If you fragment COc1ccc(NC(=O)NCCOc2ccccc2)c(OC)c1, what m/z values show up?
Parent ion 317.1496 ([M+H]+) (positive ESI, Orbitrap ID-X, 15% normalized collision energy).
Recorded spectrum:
**big peaks** 138.091 [C8H12NO+], 154.086 [C8H12NO2+]
**mid-size peaks** 44.050 [C2H6N+], 317.150 [C17H21N2O4+]
**small peaks** 223.108 [C11H15N2O3+]
